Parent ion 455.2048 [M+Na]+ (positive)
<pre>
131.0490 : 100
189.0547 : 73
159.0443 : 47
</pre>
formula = C24H32O7
class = Lignans, neolignans and related compounds > Dibenzylbutane lignans
smiles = COCC(Cc1ccc(OC)c(OC)c1)C(COC)Cc1cc(OC)c2c(c1)OCO2
name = Niranthin
main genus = Phyllanthus
instrument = Orbitrap ID-X
collision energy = 60% (normalized)
